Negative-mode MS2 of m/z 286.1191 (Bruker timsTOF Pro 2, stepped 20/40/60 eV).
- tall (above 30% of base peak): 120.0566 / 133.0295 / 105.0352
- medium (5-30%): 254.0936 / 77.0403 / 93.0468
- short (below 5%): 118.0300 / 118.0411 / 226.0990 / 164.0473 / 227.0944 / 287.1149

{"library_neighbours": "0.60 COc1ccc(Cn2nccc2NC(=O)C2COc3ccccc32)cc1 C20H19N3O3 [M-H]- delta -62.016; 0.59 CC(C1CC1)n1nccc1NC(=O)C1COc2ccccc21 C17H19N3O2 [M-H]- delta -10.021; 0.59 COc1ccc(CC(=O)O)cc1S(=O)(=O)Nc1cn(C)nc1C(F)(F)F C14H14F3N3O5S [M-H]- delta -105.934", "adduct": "[M-H]-", "candidate_formulas": "C11H21F3NO2P (+0.6 ppm), C15H17N3O3 (-2.1 ppm), C15H20ClF2N (+4.0 ppm), C13H16F3N3O (+6.4 ppm); 24 CHNOPSFCl formulas within 10 ppm", "formula": "C15H17N3O3", "smiles": "COC(C(=O)N1CCc2[nH]ncc2C1)c1ccc(O)cc1"}
